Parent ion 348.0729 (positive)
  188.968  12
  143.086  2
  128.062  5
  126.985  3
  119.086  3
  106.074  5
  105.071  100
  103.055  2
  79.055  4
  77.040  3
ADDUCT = [M+H]+
NEUTRAL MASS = 347.0650
CANDIDATE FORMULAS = C17H17NO3S2 (+1.8 ppm), C12H10ClN9O2 (+3.0 ppm), C15H16F3NOS2 (+8.9 ppm); 98 CHNOPSFCl formulas within 10 ppm
FORMULA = C17H17NO3S2
DIAGNOSTIC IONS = 77.040 = phenyl
SMILES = C#CCN(Cc1ccc(C)cc1)C(=O)c1sccc1S(C)(=O)=O
INSTRUMENT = Bruker timsTOF Pro 2
COLLISION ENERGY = 40 eV
CCS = 179.1
